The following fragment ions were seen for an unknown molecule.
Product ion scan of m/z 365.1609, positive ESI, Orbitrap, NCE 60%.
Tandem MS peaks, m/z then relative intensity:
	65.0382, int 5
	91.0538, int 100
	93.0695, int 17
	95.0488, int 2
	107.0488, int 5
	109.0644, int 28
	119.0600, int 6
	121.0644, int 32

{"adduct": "[M+H]+", "precursor_ion": "C20H21N4O3+", "fragments": "121.0644 C8H9O+; 119.0600 C7H7N2+; 109.0644 C7H9O+; 93.0695 C7H9+; 91.0538 C7H7+", "diagnostic_ions": "91.0538 = benzyl/tropylium", "formula": "C20H20N4O3", "rdbe": "13", "smiles": "COc1ccccc1Cn1cnc2cc(C(=O)N3CCNC(=O)C3)ccc21"}
